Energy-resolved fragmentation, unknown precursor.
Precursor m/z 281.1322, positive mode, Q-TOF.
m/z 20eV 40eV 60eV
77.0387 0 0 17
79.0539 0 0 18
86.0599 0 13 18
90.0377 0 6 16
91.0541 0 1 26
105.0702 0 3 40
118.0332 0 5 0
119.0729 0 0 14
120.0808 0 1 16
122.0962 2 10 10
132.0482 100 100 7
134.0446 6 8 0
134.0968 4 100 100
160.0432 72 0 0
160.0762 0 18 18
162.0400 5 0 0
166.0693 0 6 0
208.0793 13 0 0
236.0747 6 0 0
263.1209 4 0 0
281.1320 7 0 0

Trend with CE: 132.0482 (C5H10NOS+) dominant early, 134.0968 (C9H12N+) dominant late.
{"adduct": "[M+H]+", "fragments": "208.0793 C11H14NOS+, 160.0762 C10H10NO+, 160.0432 C6H10NO2S+, 134.0968 C9H12N+, 132.0482 C5H10NOS+, 120.0808 C8H10N+, 119.0729 C8H9N+, 105.0702 C8H9+", "formula": "C14H20N2O2S", "smiles": "Cc1ccc(NC(=O)CSCC(=O)N(C)C)cc1C"}
